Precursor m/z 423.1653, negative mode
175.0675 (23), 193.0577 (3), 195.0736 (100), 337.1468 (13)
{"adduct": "[M+HCOO]-", "neutral_mass": "378.1667", "formula": "C19H21F3N4O", "fragments": "337.1468 C19H18FN4O-, 195.0736 C10H9F2N2-, 175.0675 C10H8FN2-", "smiles": "Cc1nc2c(c(C(F)(F)F)n1)CC(C(=O)NCCNc1ccccc1)CC2", "instrument": "Bruker timsTOF Pro 2", "collision_energy": "40 eV", "ccs": "201.1"}
